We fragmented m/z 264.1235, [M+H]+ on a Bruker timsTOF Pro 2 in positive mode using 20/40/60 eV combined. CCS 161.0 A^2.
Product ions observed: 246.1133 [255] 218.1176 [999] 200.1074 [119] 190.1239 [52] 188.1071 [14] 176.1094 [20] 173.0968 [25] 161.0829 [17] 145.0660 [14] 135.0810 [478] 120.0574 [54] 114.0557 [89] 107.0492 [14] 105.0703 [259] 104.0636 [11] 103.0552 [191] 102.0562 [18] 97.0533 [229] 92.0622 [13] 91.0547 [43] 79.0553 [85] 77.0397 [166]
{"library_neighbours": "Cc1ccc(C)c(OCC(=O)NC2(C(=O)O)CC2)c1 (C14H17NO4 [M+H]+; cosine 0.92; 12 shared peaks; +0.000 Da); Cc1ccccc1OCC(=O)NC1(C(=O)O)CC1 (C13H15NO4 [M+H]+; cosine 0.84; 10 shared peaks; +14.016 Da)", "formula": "C14H17NO4", "fragments": "246.1133 C14H16NO3+, 218.1176 C13H16NO2+, 135.0810 C9H11O+, 105.0703 C8H9+, 97.0533 C5H7NO+", "neutral_losses": "H2O (water) to 246.1133; CH2O2 (formic acid (or H2O + CO)) to 218.1176", "rdbe": "7", "groups": "carboxylic acid; amide; benzene ring", "smiles": "C1CC1(NC(=O)COc1ccccc1CC)C(=O)O"}
